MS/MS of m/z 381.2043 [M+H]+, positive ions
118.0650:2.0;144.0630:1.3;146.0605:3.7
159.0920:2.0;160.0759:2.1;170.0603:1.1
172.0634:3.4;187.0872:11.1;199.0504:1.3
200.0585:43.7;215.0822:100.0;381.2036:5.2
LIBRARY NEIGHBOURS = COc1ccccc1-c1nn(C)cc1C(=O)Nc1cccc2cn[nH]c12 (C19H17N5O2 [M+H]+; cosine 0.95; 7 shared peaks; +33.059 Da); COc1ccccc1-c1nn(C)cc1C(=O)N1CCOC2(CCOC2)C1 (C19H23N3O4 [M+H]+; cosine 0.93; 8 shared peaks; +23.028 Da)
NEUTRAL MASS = 380.1961
FORMULA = C20H24N6O2
PRECURSOR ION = C20H25N6O2+
SMILES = COc1ccccc1-c1nn(C)cc1C(=O)N1CCC(Cn2cncn2)CC1
INSTRUMENT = Bruker timsTOF Pro 2
COLLISION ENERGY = stepped 20/40/60 eV
CCS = 194.0
